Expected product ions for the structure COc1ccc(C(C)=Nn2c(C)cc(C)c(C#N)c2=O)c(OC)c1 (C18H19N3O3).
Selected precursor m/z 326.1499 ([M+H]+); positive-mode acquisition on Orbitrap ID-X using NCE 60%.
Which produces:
95.049 0.76, 105.045 0.25, 107.013 0.21
122.036 1.00, 125.060 0.24, 148.039 0.70
163.063 0.81, 178.086 0.38
